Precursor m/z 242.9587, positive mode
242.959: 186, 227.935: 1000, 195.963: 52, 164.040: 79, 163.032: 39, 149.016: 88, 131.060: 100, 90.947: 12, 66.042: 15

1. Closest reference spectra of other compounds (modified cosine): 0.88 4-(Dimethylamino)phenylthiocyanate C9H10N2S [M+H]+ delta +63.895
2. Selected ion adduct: [M+H]+
3. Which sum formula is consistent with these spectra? C8H7BrN2S
4. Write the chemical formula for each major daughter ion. 227.935 C7H5BrN2S+, 195.963 C7H5BrN2+, 164.040 C8H8N2S+, 163.032 C8H7N2S+, 149.016 C7H5N2S+
5. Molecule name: 6-bromo-2-methylsulfanyl-1H-benzimidazole
6. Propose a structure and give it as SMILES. CSc1nc2ccc(Br)cc2[nH]1
7. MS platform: Orbitrap ID-X
8. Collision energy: 45% (normalized)
